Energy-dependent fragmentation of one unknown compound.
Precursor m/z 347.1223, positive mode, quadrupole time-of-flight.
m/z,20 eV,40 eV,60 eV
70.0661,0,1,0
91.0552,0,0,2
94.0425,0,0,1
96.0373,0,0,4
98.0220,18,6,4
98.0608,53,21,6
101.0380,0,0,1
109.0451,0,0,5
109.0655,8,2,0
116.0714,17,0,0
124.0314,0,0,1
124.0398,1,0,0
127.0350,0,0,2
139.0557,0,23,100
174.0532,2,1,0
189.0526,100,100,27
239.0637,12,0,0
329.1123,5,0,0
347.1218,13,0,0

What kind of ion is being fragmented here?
[M+H]+
Suggest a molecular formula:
C15H17F3N2O4
Structure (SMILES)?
COc1ccc(C(NC(=O)NC2CC(C(=O)O)C2)C(F)(F)F)cc1
